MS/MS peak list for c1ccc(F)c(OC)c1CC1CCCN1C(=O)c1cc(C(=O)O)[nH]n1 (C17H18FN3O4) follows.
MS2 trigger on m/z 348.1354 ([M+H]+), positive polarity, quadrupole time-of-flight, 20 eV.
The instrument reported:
> 30 %	348.1360 [C17H19FN3O4+]; 193.1027 [C12H14FO+]
5–30 %	168.0408 [C6H6N3O3+]; 139.0558 [C8H8FO+]; 156.0407 [C5H6N3O3+]; 150.0302 [C6H4N3O2+]; 139.0143 [C5H3N2O3+]; 330.1260 [C17H17FN3O3+]; 210.1294 [C12H17FNO+]
≤ 5 %	222.0879; 138.0302 [C5H4N3O2+]
